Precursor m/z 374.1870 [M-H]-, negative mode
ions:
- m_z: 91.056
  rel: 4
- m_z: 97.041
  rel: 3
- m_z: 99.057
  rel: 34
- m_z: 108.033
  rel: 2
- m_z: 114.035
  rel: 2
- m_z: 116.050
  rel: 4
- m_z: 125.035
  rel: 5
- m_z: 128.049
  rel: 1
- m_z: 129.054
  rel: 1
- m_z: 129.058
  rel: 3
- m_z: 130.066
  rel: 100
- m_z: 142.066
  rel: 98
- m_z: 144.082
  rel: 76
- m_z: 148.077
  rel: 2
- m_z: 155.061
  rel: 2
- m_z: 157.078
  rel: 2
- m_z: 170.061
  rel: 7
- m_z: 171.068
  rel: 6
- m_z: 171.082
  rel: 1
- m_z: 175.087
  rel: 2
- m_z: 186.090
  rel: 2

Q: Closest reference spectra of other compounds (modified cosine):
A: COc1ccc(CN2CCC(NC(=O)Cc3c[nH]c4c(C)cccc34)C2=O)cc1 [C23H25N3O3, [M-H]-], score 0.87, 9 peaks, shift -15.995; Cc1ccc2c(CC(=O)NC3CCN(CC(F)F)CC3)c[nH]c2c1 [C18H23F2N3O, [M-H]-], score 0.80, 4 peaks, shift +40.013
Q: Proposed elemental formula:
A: C23H25N3O2
Q: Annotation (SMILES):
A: Cc1ccc(CN2CCC(NC(=O)Cc3c[nH]c4c(C)cccc34)C2=O)cc1
Q: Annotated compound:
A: 2-(7-methyl-1H-indol-3-yl)-N-{1-[(4-methylphenyl)methyl]-2-oxopyrrolidin-3-yl}acetamide
Q: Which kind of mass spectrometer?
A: Bruker timsTOF Pro 2
Q: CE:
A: 60 eV
Q: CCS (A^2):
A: 187.8
